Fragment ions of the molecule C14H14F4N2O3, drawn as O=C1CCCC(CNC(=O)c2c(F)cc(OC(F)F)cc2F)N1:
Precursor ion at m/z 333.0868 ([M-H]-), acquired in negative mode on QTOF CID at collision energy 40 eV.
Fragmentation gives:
tall, 30-100%: 159.007, 179.013
medium, 5-30%: 89.004, 109.010, 139.000
CCS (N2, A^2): 178.7
